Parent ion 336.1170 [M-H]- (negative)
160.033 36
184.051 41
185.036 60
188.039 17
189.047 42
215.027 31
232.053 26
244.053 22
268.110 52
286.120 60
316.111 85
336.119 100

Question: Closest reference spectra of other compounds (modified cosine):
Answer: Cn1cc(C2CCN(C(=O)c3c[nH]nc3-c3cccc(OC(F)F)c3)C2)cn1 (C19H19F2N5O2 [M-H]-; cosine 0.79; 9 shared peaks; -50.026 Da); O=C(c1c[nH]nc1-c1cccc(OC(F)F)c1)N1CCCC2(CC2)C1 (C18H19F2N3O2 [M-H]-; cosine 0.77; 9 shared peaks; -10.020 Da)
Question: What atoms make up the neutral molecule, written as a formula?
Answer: C16H17F2N3O3
Question: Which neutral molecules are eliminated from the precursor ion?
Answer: FH (hydrogen fluoride) to 316.111
Question: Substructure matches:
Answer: amide; alcohol; benzene ring; piperidine; pyrazole
Question: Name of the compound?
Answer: 1-{3-[3-(difluoromethoxy)phenyl]-1H-pyrazole-4-carbonyl}piperidin-4-ol
Question: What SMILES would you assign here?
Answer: O=C(c1c[nH]nc1-c1cccc(OC(F)F)c1)N1CCC(O)CC1
Question: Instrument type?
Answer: Bruker timsTOF Pro 2
Question: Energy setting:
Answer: 40 eV
Question: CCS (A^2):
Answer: 176.1
